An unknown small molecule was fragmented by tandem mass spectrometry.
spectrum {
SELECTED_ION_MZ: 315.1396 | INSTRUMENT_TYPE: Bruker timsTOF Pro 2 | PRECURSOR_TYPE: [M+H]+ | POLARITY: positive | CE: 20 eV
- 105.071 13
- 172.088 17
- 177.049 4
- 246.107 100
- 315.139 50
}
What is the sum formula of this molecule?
C15H18N6S
Can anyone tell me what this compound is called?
3-(propan-2-yl)-N-({3-[(1H-1,2,4-triazol-1-yl)methyl]phenyl}methyl)-1,2,4-thiadiazol-5-amine
Structural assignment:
n1cncn1Cc1cccc(CNc2nc(C(C)C)ns2)c1
